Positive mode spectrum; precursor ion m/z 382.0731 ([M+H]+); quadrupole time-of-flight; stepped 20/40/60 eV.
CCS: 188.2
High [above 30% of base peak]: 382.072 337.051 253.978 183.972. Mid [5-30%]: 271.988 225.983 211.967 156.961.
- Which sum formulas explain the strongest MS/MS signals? 337.051 C16H15Cl2N2O2+, 253.978 C11H6Cl2NO2+, 225.983 C10H6Cl2NO+, 211.967 C9H4Cl2NO+, 183.972 C8H4Cl2N+
- Fragment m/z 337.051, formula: C16H15Cl2N2O2+
- Identify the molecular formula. C17H17Cl2N3O3
- Report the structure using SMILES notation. Cc1oc(-c2ccc(Cl)c(Cl)c2)nc1C(=O)N1CCC(C)(C(N)=O)C1
